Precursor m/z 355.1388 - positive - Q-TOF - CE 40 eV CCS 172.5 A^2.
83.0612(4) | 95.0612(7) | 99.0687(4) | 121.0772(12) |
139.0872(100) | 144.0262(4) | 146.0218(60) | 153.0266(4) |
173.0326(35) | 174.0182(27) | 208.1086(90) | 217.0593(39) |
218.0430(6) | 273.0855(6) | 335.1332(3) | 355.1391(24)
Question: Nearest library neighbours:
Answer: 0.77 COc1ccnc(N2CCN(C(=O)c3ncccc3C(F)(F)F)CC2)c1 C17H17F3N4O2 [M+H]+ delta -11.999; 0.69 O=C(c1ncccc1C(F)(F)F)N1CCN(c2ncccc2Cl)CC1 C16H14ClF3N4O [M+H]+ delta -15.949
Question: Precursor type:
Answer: [M+H]+
Question: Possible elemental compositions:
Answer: C12H27N4O2PS2 (+0.6 ppm), C16H20F2N4OS (-3.0 ppm), C16H17F3N4O2 (+3.3 ppm), C21H20ClFN2 (+4.6 ppm); 80 CHNOPSFCl formulas within 10 ppm
Question: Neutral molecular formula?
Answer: C16H17F3N4O2
Question: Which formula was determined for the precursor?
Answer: C16H18F3N4O2+
Question: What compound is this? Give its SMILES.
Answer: c1(C(F)(F)F)cccnc1C(=O)N1CCOC(Cn2cc(C)cn2)C1
